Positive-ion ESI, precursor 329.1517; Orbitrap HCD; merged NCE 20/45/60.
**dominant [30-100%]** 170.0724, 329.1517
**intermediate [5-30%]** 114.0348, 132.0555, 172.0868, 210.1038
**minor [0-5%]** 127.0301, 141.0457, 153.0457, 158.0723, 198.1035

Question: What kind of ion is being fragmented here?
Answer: [M+H]+
Question: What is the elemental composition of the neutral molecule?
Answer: C16H17FN6O
Question: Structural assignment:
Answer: Cc1nc(N(C)CC2CN(c3ccc(C#N)cn3)C2)[nH]c(=O)c1F
